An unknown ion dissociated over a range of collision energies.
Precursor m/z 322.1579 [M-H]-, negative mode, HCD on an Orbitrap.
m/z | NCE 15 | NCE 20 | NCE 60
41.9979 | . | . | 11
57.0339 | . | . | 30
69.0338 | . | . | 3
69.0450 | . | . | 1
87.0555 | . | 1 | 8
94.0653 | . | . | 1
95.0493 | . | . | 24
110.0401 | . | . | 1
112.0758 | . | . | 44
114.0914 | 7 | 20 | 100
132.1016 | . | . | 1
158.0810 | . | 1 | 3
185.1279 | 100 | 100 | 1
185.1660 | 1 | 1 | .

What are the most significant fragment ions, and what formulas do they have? 114.0914 C6H12NO-; 112.0758 C6H10NO-; 95.0493 C6H7O-; 57.0339 C3H5O-; 41.9979 CNO-. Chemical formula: C16H22FN3O3. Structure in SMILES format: CCNC(=O)NC1CCCC(OC(=O)Nc2ccc(F)cc2)C1.
